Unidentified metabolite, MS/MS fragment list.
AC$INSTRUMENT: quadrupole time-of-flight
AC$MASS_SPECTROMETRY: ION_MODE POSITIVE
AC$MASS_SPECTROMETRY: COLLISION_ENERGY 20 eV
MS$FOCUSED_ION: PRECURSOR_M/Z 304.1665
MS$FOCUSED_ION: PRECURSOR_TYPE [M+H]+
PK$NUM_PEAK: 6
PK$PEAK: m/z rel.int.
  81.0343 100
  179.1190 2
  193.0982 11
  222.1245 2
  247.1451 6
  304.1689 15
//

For [M+H]+ the neutral molecule weighs 304.1665 - 1.0073 = 303.1592.
Formula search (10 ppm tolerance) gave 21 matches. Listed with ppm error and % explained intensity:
C13H22FN3O4 -0.7 ppm, 100%
C9H21N9OS +0.8 ppm, 100%
C14H26NO4P -2.4 ppm, 100%
C15H26ClNO3 -3.0 ppm, 100%
C16H21N3O3 +3.1 ppm, 100%
Parsimony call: C16H21N3O3 (+3.1 ppm, RDBE 8) beats C13H22FN3O4, which covers the fragments equally but needs more heteroatom kinds.
Fragment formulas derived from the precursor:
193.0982 C10H13N2O2+, loss of C6H9NO
81.0343 C5H5O+, loss of C11H17N3O2
Fragment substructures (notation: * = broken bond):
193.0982 *C(=O)c1c(C)nc(C(C)(C)C)[nH]c1=O
81.0343 *Cc1ccco1
Record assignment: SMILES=Cc1nc(C(C)(C)C)[nH]c(=O)c1C(=O)N(C)Cc1ccco1; formula=C16H21N3O3
